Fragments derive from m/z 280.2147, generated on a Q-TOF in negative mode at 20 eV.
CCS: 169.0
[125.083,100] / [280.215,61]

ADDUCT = [M-H]-
NEUTRAL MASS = 281.2216
FORMULA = C14H27N5O
FRAGMENTS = 125.083 C5H9N4-
SMILES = CC(C(=O)NC(C)C(C)(C)C)n1nnnc1C(C)(C)C
NAME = 2-(5-tert-butyl-1H-1,2,3,4-tetrazol-1-yl)-N-(3,3-dimethylbutan-2-yl)propanamide
